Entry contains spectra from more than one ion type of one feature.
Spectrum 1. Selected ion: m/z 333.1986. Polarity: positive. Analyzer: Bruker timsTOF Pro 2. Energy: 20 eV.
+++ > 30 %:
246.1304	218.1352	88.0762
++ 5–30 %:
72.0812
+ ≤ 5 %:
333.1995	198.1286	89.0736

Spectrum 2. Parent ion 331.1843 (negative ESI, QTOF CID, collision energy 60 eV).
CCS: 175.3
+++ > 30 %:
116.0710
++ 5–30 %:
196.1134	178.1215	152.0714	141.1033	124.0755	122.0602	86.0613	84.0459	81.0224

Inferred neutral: 332.1913 from 333.1986 as [M+H]+, 332.1916 from 331.1843 as [M-H]-
{"formula": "C16H26F2N2O3", "fragments": "from the [M+H]+ precursor, 246.1304 C12H18F2NO2+; 218.1352 C11H18F2NO+; 88.0762 C4H10NO+; 72.0812 C4H10N+", "smiles": "C1CN(C(=O)C(NC(=O)C2CCC(F)(F)CC2)C(C)C)CCO1"}
